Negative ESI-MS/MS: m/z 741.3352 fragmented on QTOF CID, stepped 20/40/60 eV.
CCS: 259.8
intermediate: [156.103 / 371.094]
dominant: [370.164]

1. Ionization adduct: [2M-H]-
2. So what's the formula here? C19H24F3NO3
3. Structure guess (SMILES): CC(CC(=O)N1CCCC(CCC(=O)O)C1)c1ccccc1C(F)(F)F
